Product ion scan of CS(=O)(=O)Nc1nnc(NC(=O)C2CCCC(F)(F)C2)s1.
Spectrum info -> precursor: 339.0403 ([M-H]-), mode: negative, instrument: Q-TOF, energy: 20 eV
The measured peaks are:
339.040	100	C10H13F2N4O3S2-
261.062	80	C9H11F2N4OS-
192.986	17	C3H5N4O2S2-
275.078	5
115.008	3	C2H3N4S-
CCS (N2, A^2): 185.5
